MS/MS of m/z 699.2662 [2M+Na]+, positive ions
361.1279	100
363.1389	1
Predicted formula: C18H18N4O3. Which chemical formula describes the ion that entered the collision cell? C36H36N8NaO6+. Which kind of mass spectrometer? Bruker timsTOF Pro 2. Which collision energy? 20 eV. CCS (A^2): 251.9.
